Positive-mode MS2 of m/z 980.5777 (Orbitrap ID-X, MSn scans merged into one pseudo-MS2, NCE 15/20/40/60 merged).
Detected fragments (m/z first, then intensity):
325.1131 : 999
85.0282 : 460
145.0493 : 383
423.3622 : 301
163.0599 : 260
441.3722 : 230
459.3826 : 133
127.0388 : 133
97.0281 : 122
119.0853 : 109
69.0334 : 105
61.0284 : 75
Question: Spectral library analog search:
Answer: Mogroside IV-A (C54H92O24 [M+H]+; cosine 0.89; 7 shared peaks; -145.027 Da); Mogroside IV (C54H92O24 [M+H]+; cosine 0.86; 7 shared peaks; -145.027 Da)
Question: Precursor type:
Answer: [M+NH4]+
Question: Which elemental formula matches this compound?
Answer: C48H82O19
Question: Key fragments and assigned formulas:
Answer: 459.3826 C30H51O3+; 441.3722 C30H49O2+; 423.3622 C30H47O+; 163.0599 C6H11O5+; 145.0493 C6H9O4+; 127.0388 C6H7O3+; 97.0281 C5H5O2+; 85.0282 C4H5O2+
Question: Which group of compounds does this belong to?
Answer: Steroids and steroid derivatives
Question: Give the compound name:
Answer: Mogroside III A1
Question: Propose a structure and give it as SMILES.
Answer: CC(CCC(OC1OC(COC2OC(CO)C(O)C(O)C2O)C(O)C(O)C1OC1OC(CO)C(O)C(O)C1O)C(C)(C)O)C1CCC2(C)C3CC=C4C(CCC(O)C4(C)C)C3(C)C(O)CC12C
